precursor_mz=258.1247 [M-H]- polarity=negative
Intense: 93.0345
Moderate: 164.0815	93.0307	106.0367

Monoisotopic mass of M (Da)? 259.1321. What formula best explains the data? C14H17N3O2. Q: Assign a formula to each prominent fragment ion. 164.0815 C8H10N3O-, 93.0345 C6H5O-. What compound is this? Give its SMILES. Cc1cc(C(=O)NC(C)COc2ccccc2)[nH]n1. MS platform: Bruker timsTOF Pro 2. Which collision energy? 20/40/60 eV combined. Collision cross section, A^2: 186.4.
